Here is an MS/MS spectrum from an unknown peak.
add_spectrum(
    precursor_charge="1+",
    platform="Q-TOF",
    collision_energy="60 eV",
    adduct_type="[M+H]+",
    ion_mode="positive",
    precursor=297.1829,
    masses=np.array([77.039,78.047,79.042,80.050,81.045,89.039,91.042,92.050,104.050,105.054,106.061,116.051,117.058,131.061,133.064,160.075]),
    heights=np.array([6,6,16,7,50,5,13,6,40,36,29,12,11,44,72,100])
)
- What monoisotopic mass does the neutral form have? 296.1749
- Assign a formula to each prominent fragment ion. 160.075 C8H8N4+; 104.050 C7H6N+; 81.045 C4H5N2+
- Which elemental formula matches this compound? C16H20N6
- RDBE: 10
- Name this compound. N-[(1-tert-butyl-1H-pyrazol-4-yl)methyl]-4-(1H-1,2,3-triazol-1-yl)aniline
- Assigned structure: CC(C)(C)n1cc(CNc2ccc(-n3ccnn3)cc2)cn1
